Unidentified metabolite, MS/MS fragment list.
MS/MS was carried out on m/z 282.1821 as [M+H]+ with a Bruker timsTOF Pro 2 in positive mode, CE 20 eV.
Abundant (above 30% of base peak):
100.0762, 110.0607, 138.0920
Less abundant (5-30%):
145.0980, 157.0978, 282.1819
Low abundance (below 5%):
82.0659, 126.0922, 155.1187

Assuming [M+H]+, what neutral mass results? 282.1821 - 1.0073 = 281.1748 Da.
A 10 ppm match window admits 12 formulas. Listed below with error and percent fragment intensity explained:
C11H24FN3O4 -0.9 ppm, 21%
C14H23N3O3 +3.1 ppm, 98%
C8H24N7O2P +6.8 ppm, 28%
C11H27N3O3S -8.9 ppm, 21%
C9H21F2N7O -9.7 ppm, 19%
Most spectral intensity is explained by C14H23N3O3; it sits at +3.1 ppm with RDBE 5.
With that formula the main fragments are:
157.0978 C7H13N2O2+, loss of C7H11NO
145.0980 C6H13N2O2+, loss of C8H11NO
138.0920 C8H12NO+, loss of C6H12N2O2
110.0607 C6H8NO+, loss of C8H16N2O2
100.0762 C5H10NO+, loss of C9H14N2O2
82.0659 C5H8N+, loss of C9H16N2O3
Substructure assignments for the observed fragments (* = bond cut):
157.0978 *CNC(=O)C1NCCOC1C
145.0980 *NC(=O)C1NCCOC1C
138.0920 *Cc1c(CC)noc1CC
100.0762 *C1NCCOC1C
Confirmed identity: (2R,3S)-N-[(3,5-diethyl-1,2-oxazol-4-yl)methyl]-2-methylmorpholine-3-carboxamide, C14H23N3O3, CCc1noc(CC)c1CNC(=O)C1NCCOC1C
